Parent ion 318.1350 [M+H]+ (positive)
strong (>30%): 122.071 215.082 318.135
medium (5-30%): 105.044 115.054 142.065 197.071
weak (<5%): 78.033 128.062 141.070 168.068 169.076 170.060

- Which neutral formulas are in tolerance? C18H15N5O (+0.2 ppm), C11H25Cl2N3O3 (+1.3 ppm), C13H15F4N5 (+4.3 ppm); 21 CHNOPSFCl formulas within 5 ppm
- What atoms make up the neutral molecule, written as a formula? C18H15N5O
- What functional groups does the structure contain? amide, benzene ring, pyridine, pyrazole
- Best-matching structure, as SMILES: c1ccc(C=NNC(=O)c2[nH]nc3c2CCc2ccccc2-3)cn1
- Instrument: Orbitrap ID-X
- CE: stepped or merged NCE 20/30/60
